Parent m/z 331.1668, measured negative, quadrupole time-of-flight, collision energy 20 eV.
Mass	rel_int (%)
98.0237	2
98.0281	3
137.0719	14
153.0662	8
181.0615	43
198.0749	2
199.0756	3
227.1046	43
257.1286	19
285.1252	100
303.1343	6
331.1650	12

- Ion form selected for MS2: [M-H]-
- Formulas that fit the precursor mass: C9H26FN6O4P (+1.1 ppm), C18H24N2O4 (+1.4 ppm), C16H26F2N2OS (+2.1 ppm), C12H26F2N2O6 (-5.5 ppm), C13H22F2N6O2 (-9.5 ppm); 34 CHNOPSFCl formulas within 10 ppm
- Elemental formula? C18H24N2O4
- Determine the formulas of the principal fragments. 285.1252 C16H17N2O3-, 257.1286 C15H17N2O2-, 227.1046 C10H15N2O4-, 181.0615 C8H9N2O3-, 137.0719 C7H9N2O-
- Losses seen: C2H6O (ethanol) to 285.1252
- 2D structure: O=C(OCC)C(C)NC(=O)C1CC(=O)N(CCc2ccccc2)C1
